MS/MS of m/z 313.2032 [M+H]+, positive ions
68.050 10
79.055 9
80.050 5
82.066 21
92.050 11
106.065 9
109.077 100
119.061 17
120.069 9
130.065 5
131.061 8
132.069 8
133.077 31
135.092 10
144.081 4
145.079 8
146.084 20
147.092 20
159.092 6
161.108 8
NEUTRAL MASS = 312.1950
FORMULA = C18H24N4O
SMILES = Cc1cc(C)n(CC(=O)N2c3ccccc3N(C)CCC2C)n1
INSTRUMENT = Bruker timsTOF Pro 2
COLLISION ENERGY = 60 eV
CCS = 172.9
